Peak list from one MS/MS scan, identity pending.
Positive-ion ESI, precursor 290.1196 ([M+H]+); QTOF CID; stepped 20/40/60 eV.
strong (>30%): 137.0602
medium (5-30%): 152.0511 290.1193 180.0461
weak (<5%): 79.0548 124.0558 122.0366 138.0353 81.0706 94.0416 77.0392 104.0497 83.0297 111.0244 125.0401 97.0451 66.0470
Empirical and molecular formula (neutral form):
C16H16FNO3
Detected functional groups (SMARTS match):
amide; benzene ring; furan; aryl fluoride
Identify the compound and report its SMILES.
CCc1cc(C)c(C(=O)N2CCOc3ccc(F)cc32)o1
